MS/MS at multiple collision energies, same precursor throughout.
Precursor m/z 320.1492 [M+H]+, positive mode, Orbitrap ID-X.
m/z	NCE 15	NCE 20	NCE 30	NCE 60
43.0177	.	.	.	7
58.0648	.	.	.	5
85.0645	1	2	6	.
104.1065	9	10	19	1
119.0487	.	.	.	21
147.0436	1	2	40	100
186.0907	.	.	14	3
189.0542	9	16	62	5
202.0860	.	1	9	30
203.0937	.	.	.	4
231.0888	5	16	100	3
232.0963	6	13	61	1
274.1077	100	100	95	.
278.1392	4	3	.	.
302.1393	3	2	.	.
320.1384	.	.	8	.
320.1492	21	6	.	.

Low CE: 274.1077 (C15H16NO4+) most intense. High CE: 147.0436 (C9H7O2+) most intense.
Fragments: 274.1077 C15H16NO4+, 232.0963 C13H14NO3+, 231.0888 C13H13NO3+, 202.0860 C12H12NO2+, 189.0542 C11H9O3+, 186.0907 C12H12NO+, 147.0436 C9H7O2+, 119.0487 C8H7O+
Formula: C17H21NO5
Smiles: CCOCCCN1C(=O)C(O)=C(C(C)=O)C1c1ccc(O)cc1
